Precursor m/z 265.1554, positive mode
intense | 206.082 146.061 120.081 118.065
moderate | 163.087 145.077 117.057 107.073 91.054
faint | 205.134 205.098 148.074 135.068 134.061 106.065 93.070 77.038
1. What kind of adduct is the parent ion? [M+H]+
2. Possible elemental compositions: C11H21FN2O4 (-1.6 ppm), C14H20N2O3 (+2.8 ppm), C12H17FN6 (-6.6 ppm); 13 CHNOPSFCl formulas within 10 ppm
3. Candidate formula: C14H20N2O3
4. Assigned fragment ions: 206.082 C11H12NO3+, 146.061 C9H8NO+, 120.081 C8H10N+, 118.065 C8H8N+, 91.054 C7H7+
5. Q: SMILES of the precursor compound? COC(=O)CNc1ccc(C(=O)NC(C)C)cc1C
6. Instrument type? Bruker timsTOF Pro 2
7. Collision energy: 40 eV
8. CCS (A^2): 166.8
